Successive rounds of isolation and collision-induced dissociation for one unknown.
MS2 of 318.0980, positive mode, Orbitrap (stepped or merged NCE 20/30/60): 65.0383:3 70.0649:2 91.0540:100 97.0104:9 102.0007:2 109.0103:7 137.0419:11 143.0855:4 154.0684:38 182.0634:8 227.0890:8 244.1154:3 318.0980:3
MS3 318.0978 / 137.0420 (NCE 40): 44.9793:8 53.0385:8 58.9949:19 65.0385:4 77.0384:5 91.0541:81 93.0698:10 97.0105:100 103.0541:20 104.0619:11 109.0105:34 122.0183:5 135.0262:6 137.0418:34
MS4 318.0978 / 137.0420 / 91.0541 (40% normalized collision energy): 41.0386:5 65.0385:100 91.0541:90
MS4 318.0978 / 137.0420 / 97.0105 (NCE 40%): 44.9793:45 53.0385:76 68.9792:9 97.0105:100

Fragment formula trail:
C17H20NOS2+, minus C9H11NOS gives C8H9S+, minus CH2S gives C7H7+
C17H20NOS2+, minus C9H11NOS gives C8H9S+, minus C3H4 gives C5H5S+
{"adduct": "[M+H]+", "formula": "C17H19NOS2", "smiles": "O=C(CSCc1ccccc1)NCC1(c2ccsc2)CC1"}
